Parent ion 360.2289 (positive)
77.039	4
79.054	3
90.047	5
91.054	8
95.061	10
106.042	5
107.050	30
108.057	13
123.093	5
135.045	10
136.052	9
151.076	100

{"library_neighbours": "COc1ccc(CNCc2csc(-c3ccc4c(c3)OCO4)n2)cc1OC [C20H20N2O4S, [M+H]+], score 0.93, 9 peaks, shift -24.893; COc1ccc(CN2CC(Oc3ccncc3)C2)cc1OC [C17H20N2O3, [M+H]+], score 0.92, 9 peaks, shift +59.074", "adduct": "[M+H]+", "neutral_mass": "359.2209", "formula": "C20H29N3O3", "fragments": "151.076 C9H11O2+; 135.045 C8H7O2+; 108.057 C5H6N3+; 107.050 C7H7O+; 95.061 C5H7N2+", "diagnostic_ions": "107.050 = hydroxybenzyl; 91.054 = benzyl/tropylium; 77.039 = phenyl", "smiles": "CCC(Cc1ccc(OC)c(OC)c1)NC1CCOC1c1nccn1C", "instrument": "Bruker timsTOF Pro 2", "collision_energy": "60 eV", "ccs": "183.1"}
